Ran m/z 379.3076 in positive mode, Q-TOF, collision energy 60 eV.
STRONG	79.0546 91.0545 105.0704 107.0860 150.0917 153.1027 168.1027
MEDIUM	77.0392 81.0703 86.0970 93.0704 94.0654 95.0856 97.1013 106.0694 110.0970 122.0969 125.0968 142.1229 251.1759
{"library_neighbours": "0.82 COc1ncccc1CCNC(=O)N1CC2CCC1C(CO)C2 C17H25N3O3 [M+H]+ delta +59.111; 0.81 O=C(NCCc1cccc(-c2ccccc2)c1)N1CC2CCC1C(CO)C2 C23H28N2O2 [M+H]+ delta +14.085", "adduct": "[M+H]+", "neutral_mass": "378.2995", "formula": "C21H38N4O2", "name": "6-(hydroxymethyl)-N-({1'-methyl-[1,4'-bipiperidin]-4'-yl}methyl)-2-azabicyclo[2.2.2]octane-2-carboxamide", "smiles": "CN1CCC(CNC(=O)N2CC3CCC2C(CO)C3)(N2CCCCC2)CC1"}
